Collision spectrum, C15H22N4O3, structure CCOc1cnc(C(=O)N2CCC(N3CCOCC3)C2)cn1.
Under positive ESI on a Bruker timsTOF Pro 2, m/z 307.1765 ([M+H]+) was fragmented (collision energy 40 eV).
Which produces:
151.0509 100 C7H7N2O2+
123.0560 66 C6H7N2O+
123.0196 42 C5H3N2O2+
100.0761 37 C5H10NO+
95.0247 26 C4H3N2O+
128.0950 12 C6H12N2O+
140.1076 11 C8H14NO+
279.1462 6 C13H19N4O3+
220.1092 5 C11H14N3O2+
194.0932 4 C9H12N3O2+
166.0620 4 C7H8N3O2+
233.1045 3 C11H13N4O2+
137.0721 2 C7H9N2O+
141.0666 2
261.1357 2 C13H17N4O2+
169.0620 2
